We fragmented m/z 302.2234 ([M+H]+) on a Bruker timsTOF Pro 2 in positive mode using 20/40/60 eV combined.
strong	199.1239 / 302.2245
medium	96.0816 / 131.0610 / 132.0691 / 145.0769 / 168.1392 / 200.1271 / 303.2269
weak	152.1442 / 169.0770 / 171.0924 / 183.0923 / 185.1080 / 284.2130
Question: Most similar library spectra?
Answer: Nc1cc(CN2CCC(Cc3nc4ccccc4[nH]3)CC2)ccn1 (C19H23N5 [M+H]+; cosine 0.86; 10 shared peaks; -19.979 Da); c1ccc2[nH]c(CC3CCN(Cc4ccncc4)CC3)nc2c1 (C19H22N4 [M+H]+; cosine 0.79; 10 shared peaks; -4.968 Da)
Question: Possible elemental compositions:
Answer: C18H27N3O (+2.4 ppm), C11H24FN9 (+7.5 ppm), C15H31N3OS (-8.8 ppm); 8 CHNOPSFCl formulas within 10 ppm
Question: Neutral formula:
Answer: C18H27N3O
Question: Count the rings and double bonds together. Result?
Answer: 7
Question: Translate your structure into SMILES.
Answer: CC(C)C(O)CN1CCC(Cc2nc3ccccc3[nH]2)CC1
Question: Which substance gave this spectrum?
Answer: 1-{4-[(1H-1,3-benzodiazol-2-yl)methyl]piperidin-1-yl}-3-methylbutan-2-ol
